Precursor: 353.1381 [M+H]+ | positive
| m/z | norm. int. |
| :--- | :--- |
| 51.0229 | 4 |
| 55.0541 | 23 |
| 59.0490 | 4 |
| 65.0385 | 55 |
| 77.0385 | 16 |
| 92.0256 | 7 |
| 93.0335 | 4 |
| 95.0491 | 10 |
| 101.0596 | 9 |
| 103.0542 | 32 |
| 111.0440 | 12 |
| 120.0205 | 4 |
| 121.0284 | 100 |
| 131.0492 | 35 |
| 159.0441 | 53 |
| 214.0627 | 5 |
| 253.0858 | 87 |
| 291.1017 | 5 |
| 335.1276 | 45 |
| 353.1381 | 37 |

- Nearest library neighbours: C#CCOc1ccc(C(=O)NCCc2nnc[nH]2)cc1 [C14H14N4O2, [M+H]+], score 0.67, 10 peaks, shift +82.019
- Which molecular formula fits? C21H20O5
- Identify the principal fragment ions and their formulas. 335.1276 C21H19O4+, 253.0858 C16H13O3+, 159.0441 C10H7O2+, 131.0492 C9H7O+, 121.0284 C7H5O2+, 103.0542 C8H7+, 65.0385 C5H5+, 55.0541 C4H7+
- Report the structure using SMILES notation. C#CCOc1ccc(C(=O)c2ccc(OCCCCC(=O)O)cc2)cc1
- What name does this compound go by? 5-(4-(4-(Prop-2-yn-1-yloxy)benzoyl)phenoxy)pentanoic acid
- Instrument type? Orbitrap ID-X, MSn scans merged into one pseudo-MS2
- Energy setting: merged NCE 20/30/40/60
